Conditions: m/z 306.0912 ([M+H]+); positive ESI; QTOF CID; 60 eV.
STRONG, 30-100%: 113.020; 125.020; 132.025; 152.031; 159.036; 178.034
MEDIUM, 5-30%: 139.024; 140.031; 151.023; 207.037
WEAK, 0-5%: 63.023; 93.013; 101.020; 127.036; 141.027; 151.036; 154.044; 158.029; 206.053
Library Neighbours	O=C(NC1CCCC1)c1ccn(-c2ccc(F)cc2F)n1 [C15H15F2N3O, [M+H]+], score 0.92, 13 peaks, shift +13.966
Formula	C12H9F2N7O
Smiles	O=C(NCc1nnn[nH]1)c1ccn(-c2ccc(F)cc2F)n1
